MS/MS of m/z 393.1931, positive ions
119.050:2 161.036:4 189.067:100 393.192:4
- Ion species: [M+H]+
- MolecularFormula: C22H24N4O3
- Please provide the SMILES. CCOc1nc2cc(C(=O)N3CCN(C(=O)c4ccc(C)cc4)CC3)ccc2[nH]1
- Instrument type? Bruker timsTOF Pro 2
- CE: 20 eV
- CCS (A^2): 206.2
